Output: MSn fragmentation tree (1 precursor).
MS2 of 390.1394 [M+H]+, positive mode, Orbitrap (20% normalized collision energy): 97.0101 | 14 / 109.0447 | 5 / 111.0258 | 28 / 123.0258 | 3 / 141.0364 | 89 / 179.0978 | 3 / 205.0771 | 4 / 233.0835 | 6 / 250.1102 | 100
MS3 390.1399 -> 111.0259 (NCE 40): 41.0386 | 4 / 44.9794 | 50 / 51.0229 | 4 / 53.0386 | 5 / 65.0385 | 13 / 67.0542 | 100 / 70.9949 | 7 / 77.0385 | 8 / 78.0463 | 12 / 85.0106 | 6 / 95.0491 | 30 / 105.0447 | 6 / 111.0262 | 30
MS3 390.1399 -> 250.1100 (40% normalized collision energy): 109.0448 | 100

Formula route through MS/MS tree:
C18H21FN5O2S+ -(C12H14FN5O2)-> C6H7S+
C18H21FN5O2S+ -(C7H8OS)-> C11H13FN5O+
{"formula": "C18H20FN5O2S", "smiles": "Cc1c(NC(=O)NC(CCO)c2cccs2)nnn1Cc1ccccc1F"}
